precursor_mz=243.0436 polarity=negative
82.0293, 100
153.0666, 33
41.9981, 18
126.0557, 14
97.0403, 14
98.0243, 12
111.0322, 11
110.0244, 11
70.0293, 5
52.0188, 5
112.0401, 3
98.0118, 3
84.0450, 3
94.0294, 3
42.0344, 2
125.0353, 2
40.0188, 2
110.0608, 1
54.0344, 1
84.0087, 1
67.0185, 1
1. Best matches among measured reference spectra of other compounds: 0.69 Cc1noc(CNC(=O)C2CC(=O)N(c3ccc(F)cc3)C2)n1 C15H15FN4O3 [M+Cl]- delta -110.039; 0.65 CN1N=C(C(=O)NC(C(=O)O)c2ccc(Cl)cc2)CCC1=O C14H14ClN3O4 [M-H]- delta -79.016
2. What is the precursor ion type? [M-H]-
3. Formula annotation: C9H12N2O4S
4. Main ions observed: 153.0666 C7H9N2O2-, 126.0557 C6H8NO2-, 111.0322 C5H5NO2-, 110.0244 C5H4NO2-, 98.0243 C4H4NO2-, 97.0403 C4H5N2O-, 82.0293 C4H4NO-, 41.9981 CNO-
5. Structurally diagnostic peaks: 41.9981 = cyanate
6. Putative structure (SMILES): O=C1CCC(C(=O)N2CSCC2C(=O)O)N1
7. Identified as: Pidotimod
8. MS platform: Orbitrap ID-X
9. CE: 60% (normalized)
